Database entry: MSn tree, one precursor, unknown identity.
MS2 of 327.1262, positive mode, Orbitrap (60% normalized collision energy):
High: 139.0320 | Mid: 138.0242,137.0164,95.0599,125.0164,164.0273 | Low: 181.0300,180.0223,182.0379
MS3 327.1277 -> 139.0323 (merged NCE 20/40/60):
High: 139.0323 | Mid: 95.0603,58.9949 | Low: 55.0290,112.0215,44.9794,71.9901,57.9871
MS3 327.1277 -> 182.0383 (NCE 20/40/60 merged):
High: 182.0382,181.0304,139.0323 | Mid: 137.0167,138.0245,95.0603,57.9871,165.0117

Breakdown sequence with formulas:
C17H19N4OS+ -(C11H12N2O)-> C6H7N2S+
C17H19N4OS+ -(C10H11N)-> C7H8N3OS+
{"adduct": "[M+H]+", "formula": "C17H18N4OS", "smiles": "Cc1nc2sccn2c1C(=O)NN=Cc1ccc(C(C)C)cc1"}
